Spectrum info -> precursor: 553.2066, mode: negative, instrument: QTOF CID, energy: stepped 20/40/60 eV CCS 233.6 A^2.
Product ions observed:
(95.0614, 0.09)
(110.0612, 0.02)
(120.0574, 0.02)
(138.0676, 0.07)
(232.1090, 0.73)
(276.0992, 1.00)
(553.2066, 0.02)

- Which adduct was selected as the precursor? [2M-H]-
- So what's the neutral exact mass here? 277.1063
- What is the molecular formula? C13H15N3O4
- Rings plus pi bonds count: 8
- Key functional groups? carboxylic acid, amide, furan, pyrazole
- SMILES: CCc1cc(C(=O)NCc2cc(C)c(C(=O)O)o2)n[nH]1
